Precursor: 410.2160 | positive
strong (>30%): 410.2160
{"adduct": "[M+H]+", "formula": "C20H26F3N5O", "precursor_ion": "C20H27F3N5O+", "instrument": "Orbitrap ID-X", "collision_energy": "NCE 20"}
